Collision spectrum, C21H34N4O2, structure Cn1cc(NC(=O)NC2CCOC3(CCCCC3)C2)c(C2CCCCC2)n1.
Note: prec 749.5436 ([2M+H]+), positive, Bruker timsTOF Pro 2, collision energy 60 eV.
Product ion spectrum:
206.130:53[C11H16N3O+] 218.167:3 223.156:5[C11H19N4O+] 375.276:100[C21H35N4O2+]
